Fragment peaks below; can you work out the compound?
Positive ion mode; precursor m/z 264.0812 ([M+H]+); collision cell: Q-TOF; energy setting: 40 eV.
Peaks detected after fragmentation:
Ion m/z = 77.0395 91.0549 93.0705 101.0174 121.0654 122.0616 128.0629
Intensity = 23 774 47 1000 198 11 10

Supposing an [M+H]+ ion, M works out to 264.0812 - 1.0073 = 263.0739 Da.
Accurate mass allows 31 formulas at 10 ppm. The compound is C12H13N3O2S (+4.1 ppm, 8 rings plus double bonds).
Explained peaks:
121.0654 C8H9O+, loss of C4H5N3OS
101.0174 C3H5N2S+, loss of C9H9NO2
93.0705 C7H9+, loss of C5H5N3O2S
91.0549 C7H7+, loss of C5H7N3O2S; benzyl/tropylium
Cleavage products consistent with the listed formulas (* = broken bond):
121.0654 *Cc1ccccc1OC
101.0174 *c1snnc1C
93.0705 *Cc1ccccc1*
91.0549 *Cc1ccccc1*
Structure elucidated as COc1ccccc1CNC(=O)c1snnc1C; its formula is C12H13N3O2S.
